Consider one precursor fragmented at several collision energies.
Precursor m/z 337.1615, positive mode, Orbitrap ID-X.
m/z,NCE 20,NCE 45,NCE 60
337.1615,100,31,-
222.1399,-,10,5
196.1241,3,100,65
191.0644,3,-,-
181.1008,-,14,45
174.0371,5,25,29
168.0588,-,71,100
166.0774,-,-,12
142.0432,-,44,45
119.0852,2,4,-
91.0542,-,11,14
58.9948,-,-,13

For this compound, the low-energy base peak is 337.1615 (C15H22FN6S+) and the high-energy base peak is 168.0588 (C7H10N3S+).
- Fragmented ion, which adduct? [M+H]+
- Give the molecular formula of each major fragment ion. 196.1241 C10H15FN3+; 168.0588 C7H10N3S+; 166.0774 C8H9FN3+; 142.0432 C5H8N3S+
- What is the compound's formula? C15H21FN6S
- Please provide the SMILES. n1nc(C)sc1N1CCN(c2ncnc(C(C)(C)C)c2F)CC1
